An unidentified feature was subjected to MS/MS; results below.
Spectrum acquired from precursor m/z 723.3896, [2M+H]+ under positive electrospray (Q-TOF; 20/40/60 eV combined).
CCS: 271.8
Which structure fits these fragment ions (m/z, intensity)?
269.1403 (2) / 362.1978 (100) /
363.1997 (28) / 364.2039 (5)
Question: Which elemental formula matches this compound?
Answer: C21H23N5O
Question: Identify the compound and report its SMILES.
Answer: Cc1cccc(C(=O)Nc2cc(-c3nnc4n3CCCCC4)ccc2C)n1
